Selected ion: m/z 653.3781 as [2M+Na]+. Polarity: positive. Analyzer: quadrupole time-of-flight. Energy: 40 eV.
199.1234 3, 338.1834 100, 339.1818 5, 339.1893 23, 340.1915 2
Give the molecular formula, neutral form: C18H25N3O2. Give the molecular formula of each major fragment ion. 338.1834 C18H25N3NaO2+. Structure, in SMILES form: CC1CN(C)c2ccccc2CN1C(=O)NC1CC2CCC1O2.
